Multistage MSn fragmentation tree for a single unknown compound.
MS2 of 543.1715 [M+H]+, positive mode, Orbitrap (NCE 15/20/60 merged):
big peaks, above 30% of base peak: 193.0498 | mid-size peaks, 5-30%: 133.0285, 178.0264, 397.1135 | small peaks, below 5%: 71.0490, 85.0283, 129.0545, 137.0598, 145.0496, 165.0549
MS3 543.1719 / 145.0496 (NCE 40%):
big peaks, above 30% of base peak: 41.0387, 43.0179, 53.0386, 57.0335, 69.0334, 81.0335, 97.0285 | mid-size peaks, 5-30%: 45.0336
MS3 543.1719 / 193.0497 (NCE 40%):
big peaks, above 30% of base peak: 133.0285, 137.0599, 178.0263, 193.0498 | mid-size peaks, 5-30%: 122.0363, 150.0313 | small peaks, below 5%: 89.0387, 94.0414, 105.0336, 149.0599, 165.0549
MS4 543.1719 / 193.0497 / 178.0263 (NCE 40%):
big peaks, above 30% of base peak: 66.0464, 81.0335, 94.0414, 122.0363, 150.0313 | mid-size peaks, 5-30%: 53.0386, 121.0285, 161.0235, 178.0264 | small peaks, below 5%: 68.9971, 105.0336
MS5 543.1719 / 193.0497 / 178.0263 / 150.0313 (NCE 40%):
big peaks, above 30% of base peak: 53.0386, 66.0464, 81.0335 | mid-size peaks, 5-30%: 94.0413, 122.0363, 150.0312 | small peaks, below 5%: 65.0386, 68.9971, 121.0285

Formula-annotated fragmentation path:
C24H31O14+, minus C18H22O10 gives C6H9O4+
C24H31O14+, minus C14H22O10 gives C10H9O4+, minus CH3 gives C9H6O4+, minus CO gives C8H6O3+
Question: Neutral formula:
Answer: C24H30O14
Question: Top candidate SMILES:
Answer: COc1cc2ccc(=O)oc2cc1OC1OC(COC2OC(C)C(O)C(O)C2O)C(O)C(OC(C)=O)C1O
